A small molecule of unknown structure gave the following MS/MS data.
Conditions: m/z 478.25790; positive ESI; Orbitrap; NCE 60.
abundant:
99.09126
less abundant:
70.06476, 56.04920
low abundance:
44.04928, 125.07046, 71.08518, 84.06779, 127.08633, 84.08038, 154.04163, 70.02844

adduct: [M+H]+
formula: C24H36ClN5O3
groups: amide, tertiary amine, urea, benzene ring, piperidine, piperazine, aryl chloride
smiles: CCC(CC)C(=O)N1CCC(NC(=O)N2CCN(CC(=O)Nc3ccccc3Cl)CC2)CC1
